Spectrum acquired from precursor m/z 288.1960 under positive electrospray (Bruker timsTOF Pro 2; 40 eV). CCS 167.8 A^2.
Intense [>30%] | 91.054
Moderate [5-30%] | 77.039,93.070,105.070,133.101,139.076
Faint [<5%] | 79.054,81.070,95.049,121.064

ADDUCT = [M+H]+
NEUTRAL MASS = 287.1885
PRECURSOR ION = C18H26NO2+
FRAGMENTS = 133.101 C10H13+; 105.070 C8H9+; 93.070 C7H9+; 91.054 C7H7+; 77.039 C6H5+
DIAGNOSTIC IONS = 77.039 = phenyl
FORMULA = C18H25NO2
RDBE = 7
GROUPS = amide, benzene ring
SMILES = CCC(C)(NC(=O)C1CC12CCOCC2)c1ccccc1
